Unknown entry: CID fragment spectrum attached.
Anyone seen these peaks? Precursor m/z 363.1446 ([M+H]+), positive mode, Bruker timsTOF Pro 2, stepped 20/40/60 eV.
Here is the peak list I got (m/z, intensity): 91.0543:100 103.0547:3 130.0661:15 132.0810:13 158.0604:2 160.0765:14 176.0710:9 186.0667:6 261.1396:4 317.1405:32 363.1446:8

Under [M+H]+, neutral M equals 363.1446 - 1.0073 = 362.1373 Da.
98 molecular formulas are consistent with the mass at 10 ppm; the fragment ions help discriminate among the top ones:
C12H22N6O5S +0.2 ppm, 100%
C10H16F2N10O3 -0.5 ppm, 100%
C20H18N4O3 -1.6 ppm, 100%
Tied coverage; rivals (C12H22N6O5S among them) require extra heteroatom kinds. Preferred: C20H18N4O3, -1.6 ppm, RDBE 14.
Fragment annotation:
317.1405 C19H17N4O+, loss of formic acid (or H2O + CO) (CH2O2)
186.0667 C10H8N3O+, loss of C10H11NO2
176.0710 C10H10NO2+, loss of C10H9N3O
160.0765 C10H10NO+, loss of C10H9N3O2
132.0810 C9H10N+, loss of C11H9N3O3
130.0661 C9H8N+, loss of C11H11N3O3
91.0543 C7H7+, loss of C13H12N4O3; benzyl/tropylium
Portions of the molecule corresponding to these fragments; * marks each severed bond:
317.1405 *C1Cc2ccccc2CN1C(=O)c1cn(Cc2ccccc2)nn1
186.0667 *C(=O)c1cn(Cc2ccccc2)nn1
176.0710 *N1Cc2ccccc2CC1C(=O)O
132.0810 *C1Cc2ccccc2CN1*
Identification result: 2-(1-benzyl-1H-1,2,3-triazole-4-carbonyl)-1,2,3,4-tetrahydroisoquinoline-3-carboxylic acid (C20H18N4O3) with SMILES O=C(O)C1Cc2ccccc2CN1C(=O)c1cn(Cc2ccccc2)nn1.
